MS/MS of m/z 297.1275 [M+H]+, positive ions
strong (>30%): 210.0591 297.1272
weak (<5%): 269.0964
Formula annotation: C14H20N2O3S
Assigned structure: O=S1(=O)CCCN1c1cccc(CNC2CCOC2)c1
Instrument: Bruker timsTOF Pro 2
Collision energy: 20 eV
CCS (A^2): 167.1
